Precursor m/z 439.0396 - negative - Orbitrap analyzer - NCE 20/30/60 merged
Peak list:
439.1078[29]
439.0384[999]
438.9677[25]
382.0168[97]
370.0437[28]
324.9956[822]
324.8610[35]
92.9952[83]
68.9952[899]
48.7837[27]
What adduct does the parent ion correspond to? [M-H]-
Monoisotopic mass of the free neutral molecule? 440.0475
Top-ranked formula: C16H11ClF6N4O2
Ring/double-bond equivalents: 10
Q: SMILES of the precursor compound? Cn1c2c(c(=O)n(C)c1=O)C(C(F)(F)F)(C(F)(F)F)N=C(c1ccc(Cl)cc1)N2
